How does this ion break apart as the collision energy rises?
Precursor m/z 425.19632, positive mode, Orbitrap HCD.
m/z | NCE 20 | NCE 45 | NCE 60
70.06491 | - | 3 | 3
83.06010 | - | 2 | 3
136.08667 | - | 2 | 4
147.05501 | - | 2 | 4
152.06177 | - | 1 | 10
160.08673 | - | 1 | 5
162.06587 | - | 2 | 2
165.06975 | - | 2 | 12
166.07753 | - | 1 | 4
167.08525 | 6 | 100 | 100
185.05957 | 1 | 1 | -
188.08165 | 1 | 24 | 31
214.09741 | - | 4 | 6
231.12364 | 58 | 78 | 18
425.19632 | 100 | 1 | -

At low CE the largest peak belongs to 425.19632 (C26H25N4O2+); by high CE, 167.08525 (C13H11+) is largest.
Which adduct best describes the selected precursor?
[M+H]+
Identify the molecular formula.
C26H24N4O2
Identify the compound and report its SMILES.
c1cccc(C(C(=O)N2CCN(c3ccc(-c4ccco4)nn3)CC2)c2ccccc2)c1
